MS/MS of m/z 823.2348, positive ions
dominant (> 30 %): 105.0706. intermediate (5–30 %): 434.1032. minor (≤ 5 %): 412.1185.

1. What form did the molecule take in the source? [2M+H]+
2. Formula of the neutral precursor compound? C22H21NO5S
3. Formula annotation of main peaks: 105.0706 C8H9+
4. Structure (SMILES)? Cc1ccc(CN(C(=O)c2cc3ccccc3oc2=O)C2CCS(=O)(=O)C2)cc1
5. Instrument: Bruker timsTOF Pro 2
6. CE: 40 eV
7. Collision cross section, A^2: 280.9
